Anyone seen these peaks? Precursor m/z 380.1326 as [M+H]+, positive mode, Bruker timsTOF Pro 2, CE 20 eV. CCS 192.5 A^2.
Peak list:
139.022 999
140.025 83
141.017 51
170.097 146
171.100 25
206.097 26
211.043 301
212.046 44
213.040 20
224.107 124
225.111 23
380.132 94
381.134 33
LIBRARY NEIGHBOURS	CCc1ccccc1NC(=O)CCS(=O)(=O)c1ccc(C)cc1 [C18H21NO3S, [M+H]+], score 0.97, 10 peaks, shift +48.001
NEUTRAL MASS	379.1242
FORMULA	C22H21NO3S
SMILES	Cc1ccc(S(=O)(=O)CCC(=O)Nc2ccccc2-c2ccccc2)cc1
NAME	N-{[1,1'-biphenyl]-2-yl}-3-(4-methylbenzenesulfonyl)propanamide
